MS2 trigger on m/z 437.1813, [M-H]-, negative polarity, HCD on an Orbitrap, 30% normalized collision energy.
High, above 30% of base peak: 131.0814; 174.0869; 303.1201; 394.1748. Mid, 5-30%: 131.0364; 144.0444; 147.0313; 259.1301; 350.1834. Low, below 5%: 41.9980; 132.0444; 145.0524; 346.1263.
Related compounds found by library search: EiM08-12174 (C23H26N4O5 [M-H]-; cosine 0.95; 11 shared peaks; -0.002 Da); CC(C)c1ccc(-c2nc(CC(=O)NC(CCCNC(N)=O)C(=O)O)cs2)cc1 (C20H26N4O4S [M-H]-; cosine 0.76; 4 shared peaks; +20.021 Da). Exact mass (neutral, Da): 438.1903. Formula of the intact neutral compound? C23H26N4O5. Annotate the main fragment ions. 394.1748 C22H24N3O4-, 303.1201 C15H17N3O4-, 174.0869 C6H12N3O3-, 144.0444 C9H6NO-, 131.0814 C5H11N2O2-. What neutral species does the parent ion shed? CHNO (isocyanic acid) to 394.1748. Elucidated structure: NC(=O)NCCCC(NC(=O)Cn1ccc2cc(OCc3ccccc3)ccc21)C(=O)O. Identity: EiM08-11065.
